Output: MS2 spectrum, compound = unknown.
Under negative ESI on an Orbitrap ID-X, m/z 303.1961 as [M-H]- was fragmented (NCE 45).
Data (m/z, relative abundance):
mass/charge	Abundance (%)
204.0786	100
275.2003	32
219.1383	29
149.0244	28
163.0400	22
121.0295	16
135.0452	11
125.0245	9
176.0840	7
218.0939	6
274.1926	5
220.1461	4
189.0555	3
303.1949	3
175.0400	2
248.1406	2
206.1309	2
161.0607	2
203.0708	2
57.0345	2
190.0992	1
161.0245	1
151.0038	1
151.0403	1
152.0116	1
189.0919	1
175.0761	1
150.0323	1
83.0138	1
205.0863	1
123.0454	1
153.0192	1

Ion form [M-H]-; neutral M computed as 303.1961 + 1.0073 = 304.2034.
Only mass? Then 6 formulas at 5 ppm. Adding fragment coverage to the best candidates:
C17H30F2S -0.8 ppm, 60%
C14H29ClN4O +1.3 ppm, 75%
C19H28O3 -1.5 ppm, 99%
C13H29N4O2P +1.9 ppm, 63%
C12H28N6OS -3.8 ppm, 78%
For C19H28O3, m/z 275.2003 corresponds to C18H27O2-; C12H28N6OS offers no such fragment.
The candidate C19H28O3 wins on explained fragment intensity; error -1.5 ppm, RDBE 6.
Given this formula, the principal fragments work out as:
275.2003 C18H27O2-, loss of carbon monoxide (CO)
219.1383 C14H19O2-, loss of C5H8O
218.0939 C13H14O3-, loss of C6H13
204.0786 C12H12O3-, loss of C7H15
176.0840 C11H12O2-, loss of C8H15O
163.0400 C9H7O3-, loss of C10H20
149.0244 C8H5O3-, loss of C11H22
135.0452 C8H7O2-, loss of C11H20O
121.0295 C7H5O2-, loss of C12H22O
Give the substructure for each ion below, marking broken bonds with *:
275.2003 *c1c(O)c(CC=C(C)C)cc(O)c1CCCCCCC
218.0939 *Cc1c(O)cc(CC=C(C)C)c(O)c1C=O
204.0786 *c1c(O)cc(CC=C(C)C)c(O)c1C=O
176.0840 *c1c(O)cc(CC=C(C)C)c(O)c1*
NP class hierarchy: Polyketides; Aromatic polyketides
Taxonomic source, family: Trichocomaceae
Output: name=Flavoglaucin; formula=C19H28O3; smiles=C(CCCCCC)c1c(O)cc(CC=C(C)C)c(O)c1C=O
